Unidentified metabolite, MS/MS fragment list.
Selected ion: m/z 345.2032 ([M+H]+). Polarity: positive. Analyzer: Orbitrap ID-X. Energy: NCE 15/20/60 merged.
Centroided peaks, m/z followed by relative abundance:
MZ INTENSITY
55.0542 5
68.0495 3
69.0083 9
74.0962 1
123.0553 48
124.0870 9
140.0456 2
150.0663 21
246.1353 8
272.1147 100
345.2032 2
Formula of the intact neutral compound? C17H24N6O2
Write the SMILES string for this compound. Cc1nc(-n2nc(C3CC3)cc2NC(=O)NC(C)(C)C)[nH]c(=O)c1C
